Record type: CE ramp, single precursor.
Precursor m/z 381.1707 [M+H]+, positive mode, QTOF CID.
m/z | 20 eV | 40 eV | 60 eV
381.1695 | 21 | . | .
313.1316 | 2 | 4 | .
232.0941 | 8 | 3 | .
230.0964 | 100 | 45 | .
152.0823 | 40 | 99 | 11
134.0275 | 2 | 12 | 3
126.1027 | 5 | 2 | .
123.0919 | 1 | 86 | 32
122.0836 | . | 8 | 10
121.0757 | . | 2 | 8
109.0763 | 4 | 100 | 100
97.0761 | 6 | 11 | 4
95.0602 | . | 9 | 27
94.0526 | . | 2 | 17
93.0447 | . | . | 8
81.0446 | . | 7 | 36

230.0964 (C9H16N3O2S+) rules the low-energy spectrum, and 109.0763 (C6H9N2+) rules the high-energy one.
formula	C16H24N6O3S
smiles	CCn1cc(C2CS(=O)(=O)CCN2C(=O)NCCCn2cccn2)cn1
